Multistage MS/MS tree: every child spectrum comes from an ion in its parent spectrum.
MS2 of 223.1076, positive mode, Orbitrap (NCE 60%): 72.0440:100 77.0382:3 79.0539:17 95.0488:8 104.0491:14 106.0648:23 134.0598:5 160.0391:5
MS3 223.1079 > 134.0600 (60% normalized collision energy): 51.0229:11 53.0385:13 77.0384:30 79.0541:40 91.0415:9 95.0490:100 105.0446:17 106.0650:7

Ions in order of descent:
C11H15N2O3+ -(C3H7NO2)-> C8H8NO+
{"adduct": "[M+H]+", "formula": "C11H14N2O3", "name": "2-[(dimethylcarbamoyl)amino]-5-methylbenzoic acid", "smiles": "Cc1ccc(NC(=O)N(C)C)c(C(=O)O)c1"}
